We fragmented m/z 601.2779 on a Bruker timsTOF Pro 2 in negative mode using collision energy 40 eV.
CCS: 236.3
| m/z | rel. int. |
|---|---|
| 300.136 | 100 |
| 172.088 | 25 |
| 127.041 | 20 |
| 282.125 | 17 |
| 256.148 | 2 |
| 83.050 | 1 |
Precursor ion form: [2M-H]-. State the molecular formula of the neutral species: C16H19N3O3. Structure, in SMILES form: CC(C)(CC(=O)Nc1cccc(Cn2cccn2)c1)C(=O)O. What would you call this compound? 2,2-dimethyl-3-({3-[(1H-pyrazol-1-yl)methyl]phenyl}carbamoyl)propanoic acid.
